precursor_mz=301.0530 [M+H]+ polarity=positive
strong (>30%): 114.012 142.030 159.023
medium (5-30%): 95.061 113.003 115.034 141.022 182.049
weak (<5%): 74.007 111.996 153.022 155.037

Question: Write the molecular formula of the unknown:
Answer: C11H13ClN4O2S
Question: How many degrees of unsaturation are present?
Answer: 7
Question: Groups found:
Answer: sulfonamide; pyridine; imidazole; aryl chloride
Question: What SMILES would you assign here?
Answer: Cc1nc(S(=O)(=O)N(C)c2ccc(Cl)cn2)cn1C
Question: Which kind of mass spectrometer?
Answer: Bruker timsTOF Pro 2
Question: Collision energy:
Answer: 40 eV
Question: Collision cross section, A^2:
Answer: 162.9
